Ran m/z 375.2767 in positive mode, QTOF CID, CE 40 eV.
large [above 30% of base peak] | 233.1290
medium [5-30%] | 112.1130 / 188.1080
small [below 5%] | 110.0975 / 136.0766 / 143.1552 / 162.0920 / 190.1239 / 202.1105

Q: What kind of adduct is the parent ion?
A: [M+H]+
Q: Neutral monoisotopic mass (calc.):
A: 374.2682
Q: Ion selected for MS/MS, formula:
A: C21H35N4O2+
Q: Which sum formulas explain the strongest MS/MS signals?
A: 233.1290 C13H17N2O2+, 190.1239 C12H16NO+, 188.1080 C12H14NO+, 143.1552 C8H19N2+, 136.0766 C8H10NO+, 112.1130 C7H14N+
Q: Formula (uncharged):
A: C21H34N4O2
Q: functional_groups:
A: methoxy, tertiary amine, aniline nitrogen, urea, benzene ring, piperidine, pyrrolidine
Q: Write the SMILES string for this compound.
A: COc1ccccc1N1CCC(CNC(=O)N(C)CC2CCCN(C)C2)C1
